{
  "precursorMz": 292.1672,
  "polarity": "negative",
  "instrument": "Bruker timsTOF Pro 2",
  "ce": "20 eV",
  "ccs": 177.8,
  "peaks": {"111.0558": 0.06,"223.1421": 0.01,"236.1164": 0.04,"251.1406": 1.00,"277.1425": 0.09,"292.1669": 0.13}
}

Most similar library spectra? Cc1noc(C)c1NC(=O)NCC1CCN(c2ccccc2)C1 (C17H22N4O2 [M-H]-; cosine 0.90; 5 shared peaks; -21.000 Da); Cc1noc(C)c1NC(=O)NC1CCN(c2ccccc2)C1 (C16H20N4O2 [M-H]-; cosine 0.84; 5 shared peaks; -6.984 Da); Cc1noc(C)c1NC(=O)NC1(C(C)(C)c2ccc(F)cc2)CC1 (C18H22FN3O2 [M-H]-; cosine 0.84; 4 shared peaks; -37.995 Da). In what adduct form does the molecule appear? [M-H]-. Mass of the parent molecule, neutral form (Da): 293.1739. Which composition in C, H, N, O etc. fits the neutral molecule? C15H23N3O3. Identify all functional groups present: urea. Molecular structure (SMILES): Cc1noc(C)c1NC(=O)NC1CCOC2(CCCC2)C1.
